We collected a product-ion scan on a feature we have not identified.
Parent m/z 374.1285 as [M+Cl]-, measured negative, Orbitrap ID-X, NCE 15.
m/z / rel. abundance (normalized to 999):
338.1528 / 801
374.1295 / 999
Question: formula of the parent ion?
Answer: C19H21ClN3O3-
Question: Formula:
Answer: C19H21N3O3
Question: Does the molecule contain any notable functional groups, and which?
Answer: amide; benzene ring; indole; furan
Question: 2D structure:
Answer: O=C(CCCc1c[nH]c2ccccc12)NCC(=O)NCc1ccco1
